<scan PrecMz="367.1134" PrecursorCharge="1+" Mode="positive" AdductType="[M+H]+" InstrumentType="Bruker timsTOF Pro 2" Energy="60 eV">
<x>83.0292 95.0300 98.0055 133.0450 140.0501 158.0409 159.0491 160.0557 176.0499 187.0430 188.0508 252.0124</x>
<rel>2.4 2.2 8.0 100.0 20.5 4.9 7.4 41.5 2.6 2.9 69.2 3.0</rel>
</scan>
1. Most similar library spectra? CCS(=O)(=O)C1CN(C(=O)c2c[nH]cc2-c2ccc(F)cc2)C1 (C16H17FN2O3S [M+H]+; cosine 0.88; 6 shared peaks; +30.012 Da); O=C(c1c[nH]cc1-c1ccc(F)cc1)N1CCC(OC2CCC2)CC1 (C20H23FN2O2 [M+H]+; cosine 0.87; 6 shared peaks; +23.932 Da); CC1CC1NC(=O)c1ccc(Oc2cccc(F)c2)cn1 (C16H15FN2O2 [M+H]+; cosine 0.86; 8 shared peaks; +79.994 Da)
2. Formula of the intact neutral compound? C17H19FN2O4S
3. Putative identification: 2-(4-fluorophenoxy)-N-(4-methyloxan-4-yl)pyridine-3-sulfonamide
4. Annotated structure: CC1(NS(=O)(=O)c2cccnc2Oc2ccc(F)cc2)CCOCC1
